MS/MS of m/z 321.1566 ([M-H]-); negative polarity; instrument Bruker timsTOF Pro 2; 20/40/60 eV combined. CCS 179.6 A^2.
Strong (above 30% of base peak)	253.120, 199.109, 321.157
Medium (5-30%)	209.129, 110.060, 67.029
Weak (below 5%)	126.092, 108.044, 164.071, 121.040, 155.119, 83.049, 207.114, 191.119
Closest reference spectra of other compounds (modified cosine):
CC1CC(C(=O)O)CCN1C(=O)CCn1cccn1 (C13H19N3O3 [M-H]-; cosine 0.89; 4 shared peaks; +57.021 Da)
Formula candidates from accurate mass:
C15H22N4O4 (-0.7 ppm), C16H23FN4S (+3.5 ppm), C18H21F3N2 (-5.6 ppm), C11H18N10O2 (+7.6 ppm), C15H27FO4S (+7.7 ppm); 27 CHNOPSFCl formulas within 10 ppm
Assigned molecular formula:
C15H22N4O4
Composition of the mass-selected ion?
C15H21N4O4-
Exercise: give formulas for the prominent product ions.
253.120 C12H17N2O4-; 209.129 C11H17N2O2-; 199.109 C9H15N2O3-; 110.060 C6H8NO-; 67.029 C3H3N2-
Proposed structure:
CN(C)C(=O)C1CCC(C(=O)O)N(C(=O)CCn2cccn2)C1
